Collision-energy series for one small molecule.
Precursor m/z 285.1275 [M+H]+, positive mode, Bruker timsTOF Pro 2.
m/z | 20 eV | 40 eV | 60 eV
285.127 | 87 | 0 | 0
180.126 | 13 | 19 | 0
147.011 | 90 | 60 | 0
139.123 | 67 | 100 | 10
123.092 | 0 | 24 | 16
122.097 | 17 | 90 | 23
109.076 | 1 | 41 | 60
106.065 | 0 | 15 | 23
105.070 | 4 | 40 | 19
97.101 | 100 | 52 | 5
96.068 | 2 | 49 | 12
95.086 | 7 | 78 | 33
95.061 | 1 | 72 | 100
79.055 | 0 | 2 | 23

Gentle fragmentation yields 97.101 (C7H13+) as the main ion, while stronger fragmentation makes 95.061 (C5H7N2+) the main ion.
Interpreted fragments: 180.126 C10H16N2O+, 139.123 C8H15N2+, 123.092 C7H11N2+, 109.076 C6H9N2+, 97.101 C7H13+, 96.068 C5H8N2+, 95.086 C7H11+, 95.061 C5H7N2+. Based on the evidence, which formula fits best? C13H20N2O3S. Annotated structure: CC1CCCC(c2noc(CS(=O)(=O)C3CC3)n2)C1. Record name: 5-[(cyclopropanesulfonyl)methyl]-3-(3-methylcyclohexyl)-1,2,4-oxadiazole.
